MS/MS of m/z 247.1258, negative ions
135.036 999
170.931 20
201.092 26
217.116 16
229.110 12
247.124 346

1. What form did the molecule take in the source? [M-H]-
2. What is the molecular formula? C14H17FN2O
3. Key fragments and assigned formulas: 135.036 C7H4FN2-
4. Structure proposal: N#Cc1c(F)cccc1NC1(CCO)CCCC1
5. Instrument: Bruker timsTOF Pro 2
6. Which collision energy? 20 eV
7. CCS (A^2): 155.9
